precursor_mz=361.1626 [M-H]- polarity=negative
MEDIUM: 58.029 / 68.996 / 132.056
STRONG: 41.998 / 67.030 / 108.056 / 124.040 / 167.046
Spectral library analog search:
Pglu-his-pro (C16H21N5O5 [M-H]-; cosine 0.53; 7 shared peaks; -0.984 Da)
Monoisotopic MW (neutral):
362.1703
Formula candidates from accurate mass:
C14H24F2N6OS (-0.4 ppm), C16H22N6O4 (-1.0 ppm), C24H26OS (-1.5 ppm), C11H22F4N6O3 (+2.6 ppm), C10H28Cl2N8O2 (-3.7 ppm); 35 CHNOPSFCl formulas within 5 ppm
What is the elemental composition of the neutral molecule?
C16H22N6O4
What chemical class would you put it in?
Organic acids and derivatives > Carboxylic acids and derivatives > Amino acids, peptides, and analogues
Classification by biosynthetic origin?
Amino acids and Peptides / Small peptides
Proposed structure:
NC(=O)C1CCCN1C(=O)C(Cc1cnc[nH]1)NC(=O)C1CCC(=O)N1
Identify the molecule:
protirelin
Occurs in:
Homo sapiens
Which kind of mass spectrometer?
Orbitrap ID-X
Which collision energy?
NCE 60%
